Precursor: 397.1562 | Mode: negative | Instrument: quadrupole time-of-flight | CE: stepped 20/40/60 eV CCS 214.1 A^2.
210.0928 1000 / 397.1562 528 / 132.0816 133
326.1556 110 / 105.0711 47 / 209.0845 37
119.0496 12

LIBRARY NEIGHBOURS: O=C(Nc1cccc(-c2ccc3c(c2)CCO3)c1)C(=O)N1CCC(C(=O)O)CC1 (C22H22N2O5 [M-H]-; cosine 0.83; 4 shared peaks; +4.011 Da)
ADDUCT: [M-H]-
CANDIDATE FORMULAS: C25H22N2O3 (+1.1 ppm), C19H30ClF3OS (-5.8 ppm), C20H28FO5P (-5.9 ppm), C18H29ClF2O5 (-9.2 ppm), C13H22N10O3S (+9.5 ppm); 119 CHNOPSFCl formulas within 10 ppm
FORMULA: C25H22N2O3
FRAGMENTS: 210.0928 C14H12NO-, 209.0845 C14H11NO-, 132.0816 C9H10N-, 105.0711 C8H9-
SMILES: O=C(NCC1Cc2ccccc21)C(=O)Nc1cccc(-c2ccc3c(c2)CCO3)c1
